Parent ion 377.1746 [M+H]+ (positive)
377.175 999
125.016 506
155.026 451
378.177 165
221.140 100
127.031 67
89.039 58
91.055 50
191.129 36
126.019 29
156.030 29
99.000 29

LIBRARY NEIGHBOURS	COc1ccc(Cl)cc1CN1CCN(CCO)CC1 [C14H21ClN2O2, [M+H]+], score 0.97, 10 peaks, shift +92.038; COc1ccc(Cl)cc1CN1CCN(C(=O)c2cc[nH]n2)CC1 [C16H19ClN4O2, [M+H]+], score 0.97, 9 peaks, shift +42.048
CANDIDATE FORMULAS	C19H25ClN4O2 (+1.9 ppm), C14H25FN6O3S (-5.2 ppm), C21H28O4S (-9.3 ppm); 95 CHNOPSFCl formulas within 10 ppm
FORMULA	C19H25ClN4O2
PRECURSOR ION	C19H26ClN4O2+
FRAGMENTS	221.140 C11H17N4O+; 155.026 C8H8ClO+; 127.031 C7H8Cl+; 125.016 C7H6Cl+; 89.039 C7H5+
SMILES	COc1ccc(Cl)cc1CN(C)c1cc(N2CCCC(CO)C2)ncn1
INSTRUMENT	Bruker timsTOF Pro 2
COLLISION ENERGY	stepped 20/40/60 eV
CCS	192.7
